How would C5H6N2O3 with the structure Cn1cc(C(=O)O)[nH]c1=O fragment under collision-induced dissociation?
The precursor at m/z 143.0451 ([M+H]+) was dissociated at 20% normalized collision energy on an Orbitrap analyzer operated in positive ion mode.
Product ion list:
143.0457 [100](C5H7N2O3+) 125.0350 [16](C5H5N2O2+) 69.0448 [5](C3H5N2+)
